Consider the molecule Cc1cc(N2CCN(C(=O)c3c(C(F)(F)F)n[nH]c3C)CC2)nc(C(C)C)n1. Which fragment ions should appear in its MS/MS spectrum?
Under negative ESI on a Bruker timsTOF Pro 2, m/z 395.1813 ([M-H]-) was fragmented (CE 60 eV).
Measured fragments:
-----
pic 81.0152 / 139
pic 101.0216 / 143
pic 120.0199 / 809 [C5H2N3O-]
pic 148.0257 / 863
pic 149.1089 / 237 [C9H13N2-]
pic 150.1046 / 999
pic 152.0263 / 355 [C6H3FN3O-]
pic 164.1195 / 161 [C9H14N3-]
pic 176.1196 / 289 [C10H14N3-]
pic 178.0427 / 161 [C8H5FN3O-]
pic 179.0502 / 407
pic 379.1502 / 976 [C17H18F3N6O-]
-----
Collision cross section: 201.1
